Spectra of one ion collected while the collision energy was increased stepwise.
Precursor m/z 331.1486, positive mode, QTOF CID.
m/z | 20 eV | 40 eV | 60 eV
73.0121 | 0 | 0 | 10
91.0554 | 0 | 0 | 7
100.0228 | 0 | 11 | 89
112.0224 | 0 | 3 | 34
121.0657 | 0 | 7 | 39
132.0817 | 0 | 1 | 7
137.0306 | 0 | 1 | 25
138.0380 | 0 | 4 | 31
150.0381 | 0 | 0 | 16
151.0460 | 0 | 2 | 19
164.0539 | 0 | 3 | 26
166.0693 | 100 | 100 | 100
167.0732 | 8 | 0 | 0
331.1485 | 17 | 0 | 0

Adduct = [M+H]+
Fragments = 166.0693 C9H12NS+; 164.0539 C9H10NS+; 151.0460 C8H9NS+; 150.0381 C8H8NS+; 138.0380 C7H8NS+; 137.0306 C7H7NS+; 121.0657 C8H9O+; 112.0224 C5H6NS+
Formula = C18H22N2O2S
Smiles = COc1ccc(CC(=O)NC2(c3nc(C)cs3)CCCC2)cc1
